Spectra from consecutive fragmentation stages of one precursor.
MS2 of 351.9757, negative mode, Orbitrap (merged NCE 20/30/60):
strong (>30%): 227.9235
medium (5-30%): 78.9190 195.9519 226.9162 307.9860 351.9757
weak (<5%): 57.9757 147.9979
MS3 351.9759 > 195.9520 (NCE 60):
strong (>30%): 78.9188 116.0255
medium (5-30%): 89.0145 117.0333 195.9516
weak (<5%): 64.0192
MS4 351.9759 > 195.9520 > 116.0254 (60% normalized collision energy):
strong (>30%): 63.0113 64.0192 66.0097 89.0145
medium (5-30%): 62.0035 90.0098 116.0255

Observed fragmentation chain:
C13H11BrN3O2S- -(C7H8O2S)-> C6H3BrN3- -(BrH)-> C6H2N3-
How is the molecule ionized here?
[M-H]-
Identify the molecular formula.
C13H12BrN3O2S
Tentative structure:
O=C1OC(CSc2nc3ncc(Br)cc3[nH]2)CC12CC2
